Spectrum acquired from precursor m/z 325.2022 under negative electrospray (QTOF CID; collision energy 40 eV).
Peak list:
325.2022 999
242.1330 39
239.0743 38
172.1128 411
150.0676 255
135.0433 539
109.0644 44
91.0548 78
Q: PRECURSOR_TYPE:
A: [M-H]-
Q: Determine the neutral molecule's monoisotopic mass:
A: 326.2107
Q: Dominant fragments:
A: 172.1128 C12H14N-, 150.0676 C7H8N3O-, 135.0433 C6H5N3O-, 91.0548 C7H7-
Q: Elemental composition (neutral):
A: C19H26N4O
Q: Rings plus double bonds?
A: 9
Q: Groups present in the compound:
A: urea; benzene ring; piperidine; pyrazole
Q: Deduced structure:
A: c1(C)ccccc1C1CCN(C(=O)Nc2cc(CC)nn2C)CC1
